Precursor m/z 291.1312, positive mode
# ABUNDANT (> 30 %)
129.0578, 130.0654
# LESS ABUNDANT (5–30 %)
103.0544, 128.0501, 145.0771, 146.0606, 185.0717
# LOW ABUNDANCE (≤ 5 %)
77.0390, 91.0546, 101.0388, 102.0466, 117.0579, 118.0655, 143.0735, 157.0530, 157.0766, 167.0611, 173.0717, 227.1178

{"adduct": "[M+H]+", "formula": "C16H16F2N2O", "fragments": "185.0717 C11H9N2O+; 130.0654 C9H8N+; 129.0578 C9H7N+; 128.0501 C6H7FNO+; 77.0390 C6H5+", "smiles": "O=C(NCCC1CC(F)(F)C1)c1ccnc2ccccc12", "name": "N-[2-(3,3-difluorocyclobutyl)ethyl]quinoline-4-carboxamide", "instrument": "Bruker timsTOF Pro 2", "collision_energy": "60 eV", "ccs": "172.0"}
